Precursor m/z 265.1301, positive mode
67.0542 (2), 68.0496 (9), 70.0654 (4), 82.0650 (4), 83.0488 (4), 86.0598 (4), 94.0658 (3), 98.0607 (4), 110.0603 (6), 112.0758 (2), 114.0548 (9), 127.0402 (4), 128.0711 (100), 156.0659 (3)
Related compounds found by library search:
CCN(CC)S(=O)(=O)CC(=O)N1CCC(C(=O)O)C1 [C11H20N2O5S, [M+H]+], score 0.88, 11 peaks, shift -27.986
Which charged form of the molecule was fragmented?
[M+H]+
Formula:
C12H16N4O3
Can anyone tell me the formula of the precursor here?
C12H17N4O3+
Assigned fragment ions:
128.0711 C6H10NO2+; 114.0548 C5H8NO2+; 110.0603 C6H8NO+; 98.0607 C5H8NO+; 86.0598 C4H8NO+; 82.0650 C5H8N+; 70.0654 C4H8N+; 68.0496 C4H6N+
Top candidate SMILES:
O=C(O)C1CCN(C(=O)Cn2cc(C3CC3)nn2)C1
Identify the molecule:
1-[2-(4-cyclopropyl-1H-1,2,3-triazol-1-yl)acetyl]pyrrolidine-3-carboxylic acid
MS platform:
Bruker timsTOF Pro 2
Which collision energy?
40 eV
CCS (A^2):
163.0
